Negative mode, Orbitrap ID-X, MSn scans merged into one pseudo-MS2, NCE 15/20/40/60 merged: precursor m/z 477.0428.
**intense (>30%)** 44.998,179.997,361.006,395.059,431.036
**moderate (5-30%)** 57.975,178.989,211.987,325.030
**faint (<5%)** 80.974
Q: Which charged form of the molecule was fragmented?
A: [M+HCOO]-
Q: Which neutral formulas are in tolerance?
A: C14H14ClF5N4O2S (0.0 ppm), C15H18ClF4N2O2PS (-1.2 ppm), C12H14F2N2O13 (-4.2 ppm); 174 CHNOPSFCl formulas within 5 ppm
Q: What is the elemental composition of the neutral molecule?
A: C14H14ClF5N4O2S
Q: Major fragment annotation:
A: 431.036 C14H13ClF5N4O2S-; 395.059 C14H12F5N4O2S-
Q: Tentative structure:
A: C1(CC(F)(F)Cl)CC(=O)N(Cc2c(C(F)(F)F)nc3sc(COC)nn23)C1
Q: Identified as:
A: Padsevonil
